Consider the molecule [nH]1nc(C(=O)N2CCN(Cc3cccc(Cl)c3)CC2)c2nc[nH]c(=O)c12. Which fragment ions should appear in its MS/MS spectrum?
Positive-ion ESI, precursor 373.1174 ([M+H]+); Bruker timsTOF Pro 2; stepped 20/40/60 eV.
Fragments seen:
Peak m/z: 373.119 125.016 163.026 330.077 247.095 206.068 211.101
relative abundance: 100 81 19 10 9 8 7
